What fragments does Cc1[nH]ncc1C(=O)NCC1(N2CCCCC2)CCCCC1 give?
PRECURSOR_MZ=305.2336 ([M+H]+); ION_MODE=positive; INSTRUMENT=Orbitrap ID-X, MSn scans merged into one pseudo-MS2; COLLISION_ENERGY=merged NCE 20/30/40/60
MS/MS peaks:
**<5%** 67.0178; 93.0698 [C7H9+]; 126.0660 [C5H8N3O+]
**5-30%** 42.0338 [C2H4N+]; 53.0385 [C4H5+]; 55.0542 [C4H7+]; 67.0541 [C5H7+]; 82.0286; 86.0961 [C5H12N+]; 112.1119 [C7H14N+]; 166.0837; 305.2338 [C17H29N4O+]
**>30%** 40.0182 [C2H2N+]; 95.0854 [C7H11+]; 109.0395 [C5H5N2O+]; 220.1445 [C12H18N3O+]
